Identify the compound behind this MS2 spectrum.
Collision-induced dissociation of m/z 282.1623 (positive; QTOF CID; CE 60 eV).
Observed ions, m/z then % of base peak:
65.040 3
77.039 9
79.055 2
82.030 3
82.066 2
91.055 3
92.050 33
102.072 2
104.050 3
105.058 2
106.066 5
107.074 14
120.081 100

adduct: [M+H]+
formula: C14H20FN3O2
smiles: Cc1ccc(CCNC(=O)N2CC(F)CC2CO)nc1
name: 4-fluoro-2-(hydroxymethyl)-N-[2-(5-methylpyridin-2-yl)ethyl]pyrrolidine-1-carboxamide
